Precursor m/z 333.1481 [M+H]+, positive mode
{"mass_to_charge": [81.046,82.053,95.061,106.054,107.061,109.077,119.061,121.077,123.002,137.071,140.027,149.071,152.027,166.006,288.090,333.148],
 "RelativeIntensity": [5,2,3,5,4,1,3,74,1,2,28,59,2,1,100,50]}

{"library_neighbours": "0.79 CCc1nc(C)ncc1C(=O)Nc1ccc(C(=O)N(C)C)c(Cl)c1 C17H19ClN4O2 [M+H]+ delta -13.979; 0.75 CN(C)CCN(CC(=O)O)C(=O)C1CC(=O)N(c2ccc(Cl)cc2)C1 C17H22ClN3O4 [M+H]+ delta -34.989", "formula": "C17H21ClN4O", "fragments": "288.090 C15H15ClN3O+; 149.071 C8H9N2O+; 140.027 C7H7ClN+; 121.077 C7H9N2+; 81.046 C4H5N2+", "neutral_losses": "C2H7N (dimethylamine or ethylamine) to 288.090", "groups": "amide, tertiary amine, benzene ring, imidazole, aryl chloride", "smiles": "CN(C)Cc1ccc(NC(=O)C2CCc3nccn3C2)cc1Cl", "instrument": "Bruker timsTOF Pro 2", "collision_energy": "stepped 20/40/60 eV", "ccs": "188.6"}
